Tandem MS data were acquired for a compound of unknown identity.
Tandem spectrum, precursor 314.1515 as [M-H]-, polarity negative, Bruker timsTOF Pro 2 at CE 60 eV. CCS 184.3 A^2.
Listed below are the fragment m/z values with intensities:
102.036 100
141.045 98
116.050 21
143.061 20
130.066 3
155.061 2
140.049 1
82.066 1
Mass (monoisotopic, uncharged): 315.1583
Ion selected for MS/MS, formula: C17H20N3O3-
Note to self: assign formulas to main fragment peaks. 143.061 C9H7N2-; 141.045 C9H5N2-; 130.066 C9H8N-; 116.050 C8H6N-; 102.036 C7H4N-
Any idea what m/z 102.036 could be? C7H4N-
From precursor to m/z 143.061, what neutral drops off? C8H13NO3
Candidate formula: C17H21N3O3
From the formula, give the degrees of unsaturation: 9
Substructures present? carboxylic acid; tertiary amine; nitrile; benzene ring; piperazine
Can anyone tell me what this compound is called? 3-{4-[(3-cyanophenyl)methyl]piperazin-1-yl}oxolane-3-carboxylic acid
In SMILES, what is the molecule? N#Cc1cccc(CN2CCN(C3(C(=O)O)CCOC3)CC2)c1
